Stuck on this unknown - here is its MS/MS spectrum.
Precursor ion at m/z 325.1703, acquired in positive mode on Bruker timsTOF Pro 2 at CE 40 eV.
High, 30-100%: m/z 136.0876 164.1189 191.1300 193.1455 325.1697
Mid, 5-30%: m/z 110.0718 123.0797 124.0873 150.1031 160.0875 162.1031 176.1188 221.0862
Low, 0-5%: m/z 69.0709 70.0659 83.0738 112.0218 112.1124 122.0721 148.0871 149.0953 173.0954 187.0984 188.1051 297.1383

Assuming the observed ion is [M+H]+, M is 325.1703 - 1.0073 = 324.1630 Da.
There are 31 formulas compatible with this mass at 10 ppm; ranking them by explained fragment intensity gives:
C13H18F2N8 +2.4 ppm, 100%
C15H24N4O2S +3.2 ppm, 100%
C17H22F2N2O2 -5.9 ppm, 100%
C17H25ClN2O2 +7.9 ppm, 100%
On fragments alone C15H24N4O2S and C13H18F2N8 are a draw. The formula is C15H24N4O2S (+3.2 ppm, RDBE 6).
Assign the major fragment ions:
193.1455 C10H17N4+, loss of C5H8O2S
191.1300 C10H15N4+, loss of C5H10O2S
164.1189 C9H14N3+, loss of C6H11NO2S
160.0875 C9H10N3+, loss of C6H15NO2S
136.0876 C7H10N3+, loss of C8H15NO2S
124.0873 C6H10N3+, loss of C9H15NO2S
110.0718 C5H8N3+, loss of C10H17NO2S
Possible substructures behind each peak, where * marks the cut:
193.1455 *N1CCCC(c2nnc3n2CCC3)C1
191.1300 *N1CCCC(c2nnc3n2CCC3)C1
124.0873 *C(*)c1nnc2n1CCC2
110.0718 *c1nnc2n1CCC2
Correct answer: C1CCN(S(=O)(=O)CC2CCC2)CC1c1nnc2n1CCC2 with formula C15H24N4O2S
